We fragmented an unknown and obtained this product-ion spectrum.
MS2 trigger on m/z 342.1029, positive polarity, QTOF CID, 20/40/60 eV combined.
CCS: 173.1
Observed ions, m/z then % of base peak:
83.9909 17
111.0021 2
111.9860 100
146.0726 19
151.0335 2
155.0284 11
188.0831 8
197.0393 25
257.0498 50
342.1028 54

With [M+H]+ as the ion type, we get M = 342.1029 - 1.0073 = 341.0956.
Against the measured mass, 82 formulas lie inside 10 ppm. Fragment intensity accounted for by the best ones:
C8H17ClFN9OS +2.0 ppm, 92%
C16H21ClNO3P +2.5 ppm, 89%
C16H15N5O2S +2.9 ppm, 100%
Most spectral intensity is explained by C16H15N5O2S; it sits at +2.9 ppm with RDBE 12.
The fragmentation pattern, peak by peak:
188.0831 C10H10N3O+, loss of C6H6N2OS
155.0284 C6H7N2OS+, loss of C10H9N3O
146.0726 C8H8N3+, loss of C8H8N2O2S
111.9860 C4H2NOS+, loss of C12H14N4O
83.9909 C3H2NS+, loss of C13H14N4O2
Give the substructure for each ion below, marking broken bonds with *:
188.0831 *OCC(*)c1ncnn1-c1ccccc1
155.0284 *CCN(*)C(=O)c1ccsn1
146.0726 *c1ncnn1-c1ccccc1
111.9860 *C(=O)c1ccsn1
Result: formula C16H15N5O2S, SMILES O=C(c1ccsn1)N1CCOCC1c1ncnn1-c1ccccc1
Record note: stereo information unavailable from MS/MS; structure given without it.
